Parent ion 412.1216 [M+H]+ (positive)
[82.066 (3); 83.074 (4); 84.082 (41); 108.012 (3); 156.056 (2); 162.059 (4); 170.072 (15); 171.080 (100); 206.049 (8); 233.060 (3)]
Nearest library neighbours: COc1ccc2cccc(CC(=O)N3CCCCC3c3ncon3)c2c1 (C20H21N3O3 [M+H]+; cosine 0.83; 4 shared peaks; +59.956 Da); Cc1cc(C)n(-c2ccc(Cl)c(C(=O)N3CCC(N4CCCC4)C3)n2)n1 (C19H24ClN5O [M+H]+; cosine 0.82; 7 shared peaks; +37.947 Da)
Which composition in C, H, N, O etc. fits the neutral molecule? C17H22ClN5O3S
Class-specific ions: 84.082 = tetrahydropyridinium (piperidine type)
Report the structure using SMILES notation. Cc1cc(C)n(-c2ccc(Cl)c(C(=O)NC3CCCN(S(C)(=O)=O)C3)n2)n1
Instrument: Bruker timsTOF Pro 2
Which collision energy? 60 eV
CCS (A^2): 187.5
